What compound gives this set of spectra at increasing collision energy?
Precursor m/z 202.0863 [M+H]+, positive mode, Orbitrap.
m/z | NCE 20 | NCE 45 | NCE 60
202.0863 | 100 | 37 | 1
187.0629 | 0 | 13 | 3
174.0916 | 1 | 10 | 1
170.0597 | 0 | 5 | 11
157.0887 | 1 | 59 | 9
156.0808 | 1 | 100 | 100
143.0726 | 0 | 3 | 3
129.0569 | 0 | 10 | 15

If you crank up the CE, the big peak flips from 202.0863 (C12H12NO2+) to 156.0808 (C11H10N+).
Question: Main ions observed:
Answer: 187.0629 C11H9NO2+, 174.0916 C11H12NO+, 170.0597 C11H8NO+, 157.0887 C11H11N+, 156.0808 C11H10N+, 129.0569 C9H7N+
Question: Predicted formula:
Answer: C12H11NO2
Question: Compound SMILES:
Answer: CC(C(=O)O)c1cnc2ccccc2c1
Question: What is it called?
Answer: 2-(quinolin-3-yl)propanoic acid
